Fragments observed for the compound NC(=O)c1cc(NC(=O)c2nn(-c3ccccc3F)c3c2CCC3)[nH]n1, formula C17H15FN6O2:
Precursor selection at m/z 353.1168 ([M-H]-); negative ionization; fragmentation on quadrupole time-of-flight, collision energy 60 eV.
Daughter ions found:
M/Z	Intensity	annotation
75.0254	17.2
95.0307	33.7	C6H4F-
108.0211	25.0
114.0338	5.9
134.0414	24.7
148.0567	3.2
153.0473	4.7
153.0588	24.7
154.0662	100.0
155.0599	2.4	C10H7N2-
156.0800	2.6
159.0367	3.9	C9H4FN2-
165.0457	3.6	C11H5N2-
174.0721	5.2
178.0530	4.3
179.0606	40.2	C12H7N2-
181.0768	45.6	C12H9N2-
199.0673	8.0	C12H8FN2-
201.0840	80.8	C12H10FN2-
202.0826	3.2
